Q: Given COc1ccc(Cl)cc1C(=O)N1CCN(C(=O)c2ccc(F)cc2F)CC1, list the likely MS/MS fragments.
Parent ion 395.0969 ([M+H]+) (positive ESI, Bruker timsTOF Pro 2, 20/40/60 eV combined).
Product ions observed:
Peak,Mass,Abundance,Ion
1,77.039,3,C6H5+
2,111.000,11,
3,113.018,3,C6H3F2+
4,125.987,11,
5,141.015,10,C7H3F2O+
6,153.982,4,C7H3ClO2+
7,169.006,100,
8,395.096,6,C19H18ClF2N2O3+
